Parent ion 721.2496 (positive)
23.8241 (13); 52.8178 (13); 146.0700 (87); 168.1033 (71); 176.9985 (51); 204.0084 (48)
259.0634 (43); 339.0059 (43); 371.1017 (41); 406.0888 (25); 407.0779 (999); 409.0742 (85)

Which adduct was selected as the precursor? [2M+Na]+
Monoisotopic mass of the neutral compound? 349.1306
Empirical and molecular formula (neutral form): C16H20ClN5O2
Which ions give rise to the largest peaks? 146.0700 C6H9N3Na+
Substructures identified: amide, methoxy, secondary amine, benzene ring, piperidine, aryl chloride
Annotated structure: COc1ccc(CNC(=O)c2cn(C3CCNCC3)nn2)cc1Cl
MS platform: Bruker timsTOF Pro 2
Which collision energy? 60 eV
CCS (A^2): 294.1
